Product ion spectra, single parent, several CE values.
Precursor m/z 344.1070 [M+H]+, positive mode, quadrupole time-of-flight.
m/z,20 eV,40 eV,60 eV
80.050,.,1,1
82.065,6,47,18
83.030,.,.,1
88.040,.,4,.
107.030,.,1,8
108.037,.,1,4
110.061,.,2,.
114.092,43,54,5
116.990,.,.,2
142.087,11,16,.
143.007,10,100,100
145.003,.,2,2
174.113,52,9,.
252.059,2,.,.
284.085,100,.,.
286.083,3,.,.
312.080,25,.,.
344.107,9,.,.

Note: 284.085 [C14H16ClFNO2+] is the top peak at low CE, replaced by 143.007 [C7H5ClF+] once the energy is high.
Fragment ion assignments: 312.080 C15H16ClFNO3+; 284.085 C14H16ClFNO2+; 174.113 C8H16NO3+; 143.007 C7H5ClF+; 142.087 C7H12NO2+; 114.092 C6H12NO+; 82.065 C5H8N+. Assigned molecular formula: C16H19ClFNO4. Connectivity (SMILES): COC(=O)C1CC(OC)CCN1C(=O)Cc1c(F)cccc1Cl.
